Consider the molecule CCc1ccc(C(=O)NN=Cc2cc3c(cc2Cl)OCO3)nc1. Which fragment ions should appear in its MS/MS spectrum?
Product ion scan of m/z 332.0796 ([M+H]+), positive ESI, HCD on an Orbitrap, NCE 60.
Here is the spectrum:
mz,intensity,formula
124.0755,999,
79.0539,338,C6H7+
106.0649,76,C7H8N+
182.0005,58,C8H5ClNO2+
154.9892,45,C7H4ClO2+
98.9993,41,C5H4Cl+
133.0759,34,C8H9N2+
90.0335,34,C6H4N+
95.0488,30,C6H7O+
152.0705,28,
